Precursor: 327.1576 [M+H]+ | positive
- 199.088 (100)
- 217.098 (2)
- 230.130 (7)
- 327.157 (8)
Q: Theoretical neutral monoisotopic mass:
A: 326.1491
Q: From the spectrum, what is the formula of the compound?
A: C16H18N6O2
Q: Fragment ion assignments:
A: 230.130 C13H16N3O+, 199.088 C12H11N2O+
Q: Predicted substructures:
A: amide, benzene ring, pyrazole
Q: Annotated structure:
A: Cc1ccc(-n2nc(C(=O)N(C)Cc3n[nH]c(=O)[nH]3)cc2C)cc1
Q: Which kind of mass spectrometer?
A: Bruker timsTOF Pro 2
Q: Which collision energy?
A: 20 eV
Q: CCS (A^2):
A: 180.1
